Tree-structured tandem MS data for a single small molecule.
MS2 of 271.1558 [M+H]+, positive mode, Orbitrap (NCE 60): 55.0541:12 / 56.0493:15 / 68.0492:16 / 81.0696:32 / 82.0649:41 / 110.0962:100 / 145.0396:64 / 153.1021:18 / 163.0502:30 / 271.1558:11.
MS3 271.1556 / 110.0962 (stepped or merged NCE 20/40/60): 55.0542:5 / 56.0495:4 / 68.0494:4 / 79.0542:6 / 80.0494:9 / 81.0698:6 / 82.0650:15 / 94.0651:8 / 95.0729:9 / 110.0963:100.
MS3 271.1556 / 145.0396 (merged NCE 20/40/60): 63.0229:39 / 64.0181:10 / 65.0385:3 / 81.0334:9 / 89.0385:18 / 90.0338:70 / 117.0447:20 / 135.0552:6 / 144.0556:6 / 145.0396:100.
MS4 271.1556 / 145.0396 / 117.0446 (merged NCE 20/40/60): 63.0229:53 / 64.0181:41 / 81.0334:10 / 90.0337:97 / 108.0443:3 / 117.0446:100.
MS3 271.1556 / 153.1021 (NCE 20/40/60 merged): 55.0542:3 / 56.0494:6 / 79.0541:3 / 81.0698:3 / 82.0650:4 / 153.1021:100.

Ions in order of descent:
C15H19N4O+, minus C8H7N3O gives C7H12N+
C15H19N4O+, minus C7H14N2 gives C8H5N2O+, minus CO gives C7H5N2+
C15H19N4O+, minus C7H6N2 gives C8H13N2O+
Which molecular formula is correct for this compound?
C15H18N4O
Candidate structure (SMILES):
O=C(NC1CN2CCC1CC2)c1n[nH]c2ccccc12
Common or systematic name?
Facinicline
